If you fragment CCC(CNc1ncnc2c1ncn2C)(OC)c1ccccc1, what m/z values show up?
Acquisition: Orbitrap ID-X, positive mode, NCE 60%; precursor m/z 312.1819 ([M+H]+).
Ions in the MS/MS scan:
Peak m/z = 91.054; 108.056; 116.062; 120.056; 123.066; 129.070; 131.085; 133.051; 150.077; 162.077; 163.098; 174.078; 225.114; 238.109; 248.106
RelativeIntensity = 61; 7; 9; 3; 3; 11; 34; 11; 100; 15; 3; 5; 3; 2; 2
